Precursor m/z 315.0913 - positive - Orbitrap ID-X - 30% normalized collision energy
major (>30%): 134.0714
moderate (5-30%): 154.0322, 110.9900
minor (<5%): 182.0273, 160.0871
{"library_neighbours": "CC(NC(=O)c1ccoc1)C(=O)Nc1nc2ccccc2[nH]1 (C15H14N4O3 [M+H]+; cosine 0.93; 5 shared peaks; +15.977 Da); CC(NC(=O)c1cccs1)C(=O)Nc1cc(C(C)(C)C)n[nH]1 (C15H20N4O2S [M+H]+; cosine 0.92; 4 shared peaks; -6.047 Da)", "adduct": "[M+H]+", "formula": "C15H14N4O2S", "precursor_ion": "C15H15N4O2S+", "fragments": "182.0273 C8H8NO2S+; 154.0322 C7H8NOS+; 134.0714 C7H8N3+; 110.9900 C5H3OS+", "name": "N-(1H-1,3-BENZODIAZOL-2-YL)-2-[(THIOPHEN-3-YL)FORMAMIDO]PROPANAMIDE", "smiles": "CC(NC(=O)c1ccsc1)C(=O)Nc1nc2ccccc2[nH]1"}
